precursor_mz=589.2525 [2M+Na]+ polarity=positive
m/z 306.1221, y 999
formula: C16H17N3O2
fragments: 306.1221 C16H17N3NaO2+
instrument: Bruker timsTOF Pro 2
collision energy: 20 eV
ccs: 230.1
